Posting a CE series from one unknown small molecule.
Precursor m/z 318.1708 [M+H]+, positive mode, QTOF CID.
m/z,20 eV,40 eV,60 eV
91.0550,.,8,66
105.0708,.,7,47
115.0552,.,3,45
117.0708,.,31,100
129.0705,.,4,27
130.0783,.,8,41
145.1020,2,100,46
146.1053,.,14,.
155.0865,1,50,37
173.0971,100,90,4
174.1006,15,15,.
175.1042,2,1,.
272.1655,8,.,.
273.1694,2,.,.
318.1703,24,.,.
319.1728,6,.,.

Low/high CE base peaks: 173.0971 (C12H13O+) / 117.0708 (C9H9+).
1. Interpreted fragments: 173.0971 C12H13O+; 155.0865 C12H11+; 145.1020 C11H13+; 130.0783 C10H10+; 129.0705 C10H9+; 117.0708 C9H9+; 115.0552 C9H7+; 105.0708 C8H9+
2. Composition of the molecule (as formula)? C18H23NO4
3. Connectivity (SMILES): CC1(C(=O)O)CN(C(=O)c2cccc3c2CCCCC3)CCO1
4. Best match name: 2-methyl-4-{6,7,8,9-tetrahydro-5H-benzo[7]annulene-1-carbonyl}morpholine-2-carboxylic acid
